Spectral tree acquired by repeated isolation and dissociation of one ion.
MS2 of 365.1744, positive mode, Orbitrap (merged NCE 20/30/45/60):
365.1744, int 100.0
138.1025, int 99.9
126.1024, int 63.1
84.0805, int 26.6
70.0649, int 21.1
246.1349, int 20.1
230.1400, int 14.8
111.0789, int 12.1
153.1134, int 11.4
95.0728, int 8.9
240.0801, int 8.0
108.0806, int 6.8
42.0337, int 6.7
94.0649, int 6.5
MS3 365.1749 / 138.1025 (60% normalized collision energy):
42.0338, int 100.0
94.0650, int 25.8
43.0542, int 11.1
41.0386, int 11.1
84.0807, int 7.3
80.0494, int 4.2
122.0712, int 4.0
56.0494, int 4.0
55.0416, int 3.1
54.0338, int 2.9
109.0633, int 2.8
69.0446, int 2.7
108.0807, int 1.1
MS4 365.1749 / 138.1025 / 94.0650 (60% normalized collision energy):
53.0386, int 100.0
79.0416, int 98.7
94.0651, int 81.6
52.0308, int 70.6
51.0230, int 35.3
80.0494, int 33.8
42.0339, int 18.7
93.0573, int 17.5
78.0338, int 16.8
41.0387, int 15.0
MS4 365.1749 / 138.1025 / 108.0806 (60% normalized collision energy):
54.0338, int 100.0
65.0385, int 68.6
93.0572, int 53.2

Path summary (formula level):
C16H25N6O2S+, minus C9H13N3O2S gives C7H12N3+, minus CH4N2 gives C6H8N+
C16H25N6O2S+, minus C9H13N3O2S gives C7H12N3+, minus H2N2 gives C7H10N+
adduct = [M+H]+
formula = C16H24N6O2S
smiles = N(Cc1nnc(C(C)C)n1C)c1ccc(S(=O)(=O)N2CCCC2)cn1
